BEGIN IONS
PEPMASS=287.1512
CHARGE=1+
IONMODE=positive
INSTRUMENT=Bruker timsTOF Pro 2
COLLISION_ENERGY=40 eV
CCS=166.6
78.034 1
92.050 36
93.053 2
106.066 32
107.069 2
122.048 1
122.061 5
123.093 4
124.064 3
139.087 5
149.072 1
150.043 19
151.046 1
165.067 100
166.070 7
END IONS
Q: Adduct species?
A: [M+H]+
Q: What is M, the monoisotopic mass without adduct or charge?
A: 286.1430
Q: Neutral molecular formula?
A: C15H18N4O2
Q: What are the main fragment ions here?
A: 165.067 C8H9N2O2+; 150.043 C7H6N2O2+; 122.061 C7H8NO+; 106.066 C7H8N+; 92.050 C6H6N+
Q: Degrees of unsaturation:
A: 9
Q: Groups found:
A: methoxy, urea, pyridine
Q: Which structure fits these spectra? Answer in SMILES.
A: c1ccc(C(C)NC(=O)Nc2nc(C)ccc2OC)nc1
